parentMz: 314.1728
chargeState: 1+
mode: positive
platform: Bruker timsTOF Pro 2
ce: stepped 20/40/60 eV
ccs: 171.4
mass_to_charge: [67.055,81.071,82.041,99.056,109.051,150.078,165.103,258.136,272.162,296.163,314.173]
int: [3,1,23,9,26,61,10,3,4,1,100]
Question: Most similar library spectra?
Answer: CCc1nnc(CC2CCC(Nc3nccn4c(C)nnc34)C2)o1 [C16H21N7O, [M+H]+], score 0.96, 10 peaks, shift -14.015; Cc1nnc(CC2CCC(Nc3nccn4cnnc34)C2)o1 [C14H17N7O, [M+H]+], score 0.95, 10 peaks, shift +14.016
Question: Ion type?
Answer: [M+H]+
Question: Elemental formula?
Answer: C15H19N7O
Question: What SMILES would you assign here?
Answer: c1(CC2CCC(Nc3nccn4c(C)nnc34)C2)nnc(C)o1
